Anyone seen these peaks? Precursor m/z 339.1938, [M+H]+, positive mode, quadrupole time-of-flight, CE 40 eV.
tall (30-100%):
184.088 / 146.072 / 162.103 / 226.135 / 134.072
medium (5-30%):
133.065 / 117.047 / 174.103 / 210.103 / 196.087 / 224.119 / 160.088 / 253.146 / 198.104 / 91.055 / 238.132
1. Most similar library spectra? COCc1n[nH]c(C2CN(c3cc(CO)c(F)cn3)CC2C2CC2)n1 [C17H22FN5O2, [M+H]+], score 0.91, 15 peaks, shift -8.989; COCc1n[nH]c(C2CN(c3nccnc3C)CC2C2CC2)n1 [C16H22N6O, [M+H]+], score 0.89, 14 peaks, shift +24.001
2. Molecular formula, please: C18H22N6O
3. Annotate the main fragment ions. 226.135 C14H16N3+; 184.088 C11H10N3+; 162.103 C9H12N3+; 146.072 C8H8N3+; 134.072 C7H8N3+
4. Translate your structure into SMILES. COCc1n[nH]c(C2CN(c3nc(C#N)ccc3C)CC2C2CC2)n1
